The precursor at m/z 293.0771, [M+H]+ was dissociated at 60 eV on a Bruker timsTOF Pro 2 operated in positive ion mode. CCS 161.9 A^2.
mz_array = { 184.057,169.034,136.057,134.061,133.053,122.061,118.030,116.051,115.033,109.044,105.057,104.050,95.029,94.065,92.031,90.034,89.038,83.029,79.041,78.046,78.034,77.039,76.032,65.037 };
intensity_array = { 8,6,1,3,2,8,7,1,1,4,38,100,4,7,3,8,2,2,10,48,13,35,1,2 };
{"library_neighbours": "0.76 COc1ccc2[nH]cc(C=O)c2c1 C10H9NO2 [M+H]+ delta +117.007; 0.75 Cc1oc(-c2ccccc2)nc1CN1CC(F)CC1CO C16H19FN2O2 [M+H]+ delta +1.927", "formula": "C11H14F2N2O3S", "diagnostic_ions": "77.039 = phenyl", "smiles": "CN(C(=O)C(F)F)c1ccc(S(=O)(=O)N(C)C)cc1"}
